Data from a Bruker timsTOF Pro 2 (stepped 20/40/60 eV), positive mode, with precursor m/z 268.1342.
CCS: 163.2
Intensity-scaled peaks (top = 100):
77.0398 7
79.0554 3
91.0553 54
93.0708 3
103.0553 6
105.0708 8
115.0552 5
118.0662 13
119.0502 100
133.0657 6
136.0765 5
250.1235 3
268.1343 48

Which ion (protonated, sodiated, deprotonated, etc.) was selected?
[M+H]+
Mass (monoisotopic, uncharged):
267.1259
Give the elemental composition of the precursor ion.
C17H18NO2+
Which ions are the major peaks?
136.0765 C8H10NO+; 133.0657 C9H9O+; 119.0502 C8H7O+; 118.0662 C8H8N+; 105.0708 C8H9+; 103.0553 C8H7+; 91.0553 C7H7+; 77.0398 C6H5+
Propose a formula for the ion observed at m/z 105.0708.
C8H9+
Precursor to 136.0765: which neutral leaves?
C9H8O
Which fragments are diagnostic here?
77.0398 = phenyl
Elemental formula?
C17H17NO2
Total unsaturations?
10
What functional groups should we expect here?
amide, benzene ring
What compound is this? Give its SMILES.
C1(NC(=O)c2ccc(C)cc2)(c2ccccc2)COC1
